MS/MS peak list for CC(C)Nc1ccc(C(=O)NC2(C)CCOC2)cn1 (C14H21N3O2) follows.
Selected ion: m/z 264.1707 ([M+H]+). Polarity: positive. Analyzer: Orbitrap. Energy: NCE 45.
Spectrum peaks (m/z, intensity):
41.0385 (22, C3H5+), 43.0178 (23, C2H3O+), 85.0646 (43, C5H9O+), 95.0602 (155, C5H7N2+), 111.0552 (32), 121.0395 (999, C6H5N2O+), 138.0661 (918, C6H8N3O+), 139.0501 (40), 163.0866 (23, C9H11N2O+), 194.0926 (26, C9H12N3O2+), 222.1241 (267, C11H16N3O2+), 264.1712 (28, C14H22N3O2+)
